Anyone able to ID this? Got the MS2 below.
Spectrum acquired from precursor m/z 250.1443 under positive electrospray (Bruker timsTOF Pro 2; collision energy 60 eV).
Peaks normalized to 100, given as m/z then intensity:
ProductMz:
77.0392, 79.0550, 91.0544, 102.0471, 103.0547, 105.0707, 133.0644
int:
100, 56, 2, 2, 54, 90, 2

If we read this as [M+H]+, the neutral should be 250.1443 - 1.0073 = 249.1370 Da.
formula_candidates=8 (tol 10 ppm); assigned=C14H19NO3; error=+2.1 ppm; rdbe=6
Proposed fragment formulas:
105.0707 C8H9+, loss of C6H11NO3
103.0547 C8H7+, loss of C6H13NO3
77.0392 C6H5+, loss of C8H15NO3; phenyl
For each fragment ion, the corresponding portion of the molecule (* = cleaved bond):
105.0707 *c1c(C)cccc1C
103.0547 *c1c(C)cccc1C
The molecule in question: 4-[(2,6-dimethylphenyl)formamido]-3-methylbutanoic acid (C14H19NO3), SMILES c1ccc(C)c(C(=O)NCC(C)CC(=O)O)c1C.
The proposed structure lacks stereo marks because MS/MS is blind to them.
